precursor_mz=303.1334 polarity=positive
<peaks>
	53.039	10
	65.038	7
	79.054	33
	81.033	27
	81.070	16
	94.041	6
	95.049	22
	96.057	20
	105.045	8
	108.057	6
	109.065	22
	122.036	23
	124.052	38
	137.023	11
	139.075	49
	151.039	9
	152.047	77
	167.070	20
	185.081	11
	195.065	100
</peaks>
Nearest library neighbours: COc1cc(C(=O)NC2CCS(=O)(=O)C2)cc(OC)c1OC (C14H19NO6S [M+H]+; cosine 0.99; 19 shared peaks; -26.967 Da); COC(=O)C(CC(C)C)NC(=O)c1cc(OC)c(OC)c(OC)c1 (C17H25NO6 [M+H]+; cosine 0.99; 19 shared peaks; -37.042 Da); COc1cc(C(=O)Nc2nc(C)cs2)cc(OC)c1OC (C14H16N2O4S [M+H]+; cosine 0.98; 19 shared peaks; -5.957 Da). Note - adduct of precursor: [M+H]+. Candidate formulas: C11H19ClN6O2 (+1.1 ppm), C16H18N2O4 (-1.8 ppm), C8H20ClFN6O3 (-2.7 ppm), C16H21ClF2O (+4.1 ppm), C15H21F2O2P (+4.6 ppm); 20 CHNOPSFCl formulas within 5 ppm. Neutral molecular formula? C16H18N2O4. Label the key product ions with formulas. 195.065 C10H11O4+; 152.047 C8H8O3+; 139.075 C8H11O2+. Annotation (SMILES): COc1cc(C(=O)NCc2ccccn2)cc(OC)c1OC. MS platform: Orbitrap ID-X. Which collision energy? 60% (normalized).
